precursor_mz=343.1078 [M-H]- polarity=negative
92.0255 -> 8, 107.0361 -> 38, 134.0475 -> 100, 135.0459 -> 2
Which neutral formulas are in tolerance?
C16H17ClN6O (-0.5 ppm), C11H17FN8O2S (-8.3 ppm), C16H16N4O5 (+8.7 ppm); 79 CHNOPSFCl formulas within 10 ppm
What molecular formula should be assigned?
C16H17ClN6O
Any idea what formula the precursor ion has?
C16H16ClN6O-
Exercise: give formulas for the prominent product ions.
134.0475 C5H4N5-
Hallmark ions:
134.0475 = deprotonated adenine
RDBE:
11
Structure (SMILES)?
C(C)(NC(=O)CCn1cnc2c(N)ncnc21)c1cccc(Cl)c1
Instrument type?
Bruker timsTOF Pro 2
Which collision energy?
60 eV
Collision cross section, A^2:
184.6
